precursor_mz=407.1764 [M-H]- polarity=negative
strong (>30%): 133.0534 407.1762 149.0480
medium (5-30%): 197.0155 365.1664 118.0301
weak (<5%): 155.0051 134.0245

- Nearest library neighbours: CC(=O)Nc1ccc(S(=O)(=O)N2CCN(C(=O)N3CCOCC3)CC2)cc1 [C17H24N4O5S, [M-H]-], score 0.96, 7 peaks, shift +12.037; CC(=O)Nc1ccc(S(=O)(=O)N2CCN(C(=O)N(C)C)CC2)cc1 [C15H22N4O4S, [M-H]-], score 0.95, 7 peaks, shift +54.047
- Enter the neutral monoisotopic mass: 408.1831
- What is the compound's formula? C19H28N4O4S
- Label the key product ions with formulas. 365.1664 C17H25N4O3S-, 118.0301 C7H4NO-
- Rings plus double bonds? 8
- Deduced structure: CC(=O)Nc1ccc(S(=O)(=O)N2CCN(C(=O)N3CCC(C)CC3)CC2)cc1
- Instrument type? Bruker timsTOF Pro 2
- Energy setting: 40 eV
- Collision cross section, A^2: 200.0
